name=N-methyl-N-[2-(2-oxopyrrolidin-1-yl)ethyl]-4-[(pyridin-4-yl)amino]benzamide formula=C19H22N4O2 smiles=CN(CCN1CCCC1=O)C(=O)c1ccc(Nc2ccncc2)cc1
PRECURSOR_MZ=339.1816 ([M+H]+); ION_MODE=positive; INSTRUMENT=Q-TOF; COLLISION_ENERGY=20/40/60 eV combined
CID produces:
339.182	27
197.072	100
170.084	15
169.077	21
168.069	10
142.066	3
115.055	4
CCS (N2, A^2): 182.2
